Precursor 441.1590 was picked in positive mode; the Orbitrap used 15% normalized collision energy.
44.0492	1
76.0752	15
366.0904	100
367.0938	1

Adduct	[M+H]+
Candidate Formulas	C22H24N4O4S (-0.2 ppm), C11H29FN6O7S2 (-1.3 ppm), C17H28O13 (-2.9 ppm), C14H28F4N4O3S2 (-4.9 ppm); 120 CHNOPSFCl formulas within 5 ppm
Formula	C22H24N4O4S
Groups	amide, phenol, methoxy, benzene ring, thiophene, pyrazole
Smiles	COCCNC(=O)c1c(NC(=O)c2cc(-c3ccccc3O)n[nH]2)sc2c1CCCC2
